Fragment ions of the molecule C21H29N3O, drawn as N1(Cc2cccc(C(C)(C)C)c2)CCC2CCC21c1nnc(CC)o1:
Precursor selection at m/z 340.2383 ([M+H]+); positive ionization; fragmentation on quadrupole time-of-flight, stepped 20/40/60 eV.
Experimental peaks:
large (over 30%): [147.118, 242.191]
medium (5 to 30%): [105.071, 117.071, 119.086, 132.094, 340.239]
small (up to 5%): [91.055, 104.063, 186.128, 228.174]
Collision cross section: 188.2
